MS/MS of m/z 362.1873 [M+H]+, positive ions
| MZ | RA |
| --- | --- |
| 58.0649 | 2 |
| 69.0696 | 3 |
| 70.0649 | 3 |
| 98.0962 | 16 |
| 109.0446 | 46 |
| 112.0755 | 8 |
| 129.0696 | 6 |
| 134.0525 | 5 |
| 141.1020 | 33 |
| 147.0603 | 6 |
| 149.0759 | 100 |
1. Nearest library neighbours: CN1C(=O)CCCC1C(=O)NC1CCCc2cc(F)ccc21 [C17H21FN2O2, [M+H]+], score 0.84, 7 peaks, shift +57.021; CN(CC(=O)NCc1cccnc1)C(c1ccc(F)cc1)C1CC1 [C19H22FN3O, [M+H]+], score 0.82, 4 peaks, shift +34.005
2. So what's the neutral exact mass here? 361.1802
3. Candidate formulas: C19H24FN3O3 (-0.4 ppm), C14H25ClFN7O (+2.0 ppm), C19H27ClF3N (+4.5 ppm); 28 CHNOPSFCl formulas within 5 ppm
4. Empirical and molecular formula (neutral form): C19H24FN3O3
5. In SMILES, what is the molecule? CCC1(CC)NC(=O)N(CC(=O)NC2CCCc3ccc(F)cc32)C1=O
6. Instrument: Orbitrap ID-X
7. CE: 60% (normalized)
